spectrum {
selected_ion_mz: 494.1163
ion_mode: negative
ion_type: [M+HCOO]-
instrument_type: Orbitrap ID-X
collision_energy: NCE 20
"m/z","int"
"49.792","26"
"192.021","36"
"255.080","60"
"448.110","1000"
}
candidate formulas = C15H27F3N3O3PS2 (-0.6 ppm), C21H24ClN3O4S (+1.1 ppm), C19H17F6N3O3 (+1.5 ppm); 140 CHNOPSFCl formulas within 5 ppm
formula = C21H24ClN3O4S
fragments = 448.110 C21H23ClN3O4S-, 255.080 C11H15N2O3S-
smiles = CCN(CC)S(=O)(=O)c1ccc(C(=O)NC2CC(=O)N(c3ccc(Cl)cc3)C2)cc1
